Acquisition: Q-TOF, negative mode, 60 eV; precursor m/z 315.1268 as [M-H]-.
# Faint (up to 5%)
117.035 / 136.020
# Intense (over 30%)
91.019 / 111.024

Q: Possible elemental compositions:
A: C16H17FN4O2 (+1.7 ppm), C13H21ClF4N2 (+3.6 ppm), C11H18ClFN8 (+4.4 ppm); 47 CHNOPSFCl formulas within 10 ppm
Q: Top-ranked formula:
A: C16H17FN4O2
Q: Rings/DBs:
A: 10
Q: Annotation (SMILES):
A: O=C(NCc1nnc(C2CC2)n1C1CC1)c1c(O)cccc1F
